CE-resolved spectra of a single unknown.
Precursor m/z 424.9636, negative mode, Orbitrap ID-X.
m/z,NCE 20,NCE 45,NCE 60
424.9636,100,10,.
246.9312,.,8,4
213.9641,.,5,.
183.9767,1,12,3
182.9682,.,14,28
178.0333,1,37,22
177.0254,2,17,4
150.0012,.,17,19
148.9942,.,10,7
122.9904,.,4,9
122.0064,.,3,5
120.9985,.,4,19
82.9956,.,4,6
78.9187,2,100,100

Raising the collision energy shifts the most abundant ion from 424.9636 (C16H14BrN2O3S2-) to 78.9187 (Br-).
{"adduct": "[M-H]-", "fragments": "183.9767 C7H7BrN-; 182.9682 C6H3N2OS2-; 178.0333 C9H8NOS-; 177.0254 C9H7NOS-; 150.0012 C7H4NOS-; 120.9985 C6H3NS-; 78.9187 Br-", "formula": "C16H15BrN2O3S2", "smiles": "CCc1cc(-c2csc(S(=O)(=O)Nc3ccc(C)cc3Br)c2)on1"}
